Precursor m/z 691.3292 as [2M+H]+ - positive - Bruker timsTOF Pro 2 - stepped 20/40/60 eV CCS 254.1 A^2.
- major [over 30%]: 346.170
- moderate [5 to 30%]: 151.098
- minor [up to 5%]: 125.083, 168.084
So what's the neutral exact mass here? 345.1623
State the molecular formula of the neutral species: C17H23N5OS
Structure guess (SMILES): CSCCc1ccccc1NC(=O)C1Cn2c(C)nnc2CN1C
